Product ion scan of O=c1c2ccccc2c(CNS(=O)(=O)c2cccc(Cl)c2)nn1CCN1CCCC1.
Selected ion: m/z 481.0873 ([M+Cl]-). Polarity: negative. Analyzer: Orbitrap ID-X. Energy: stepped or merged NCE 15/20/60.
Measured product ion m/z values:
"MZ","I(rel) [%]","Annotation"
"445.1107","41","C21H22ClN4O3S-"
"393.0651","2",""
"174.9616","15",""
"163.0424","2",""
"146.0241","5",""
"102.0343","100",""
